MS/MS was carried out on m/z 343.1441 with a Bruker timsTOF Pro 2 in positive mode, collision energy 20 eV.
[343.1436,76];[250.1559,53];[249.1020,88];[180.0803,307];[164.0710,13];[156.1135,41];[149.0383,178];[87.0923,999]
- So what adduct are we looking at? [M+H]+
- Formula: C14H22N4O4S
- Which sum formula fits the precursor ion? C14H23N4O4S+
- Major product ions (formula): 250.1559 C13H20N3O2+; 249.1020 C8H17N4O3S+; 180.0803 C5H14N3O2S+; 156.1135 C7H14N3O+; 87.0923 C4H11N2+
- Suggested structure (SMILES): CNS(=O)(=O)N1CCN(C(=O)NCCOc2ccccc2)CC1
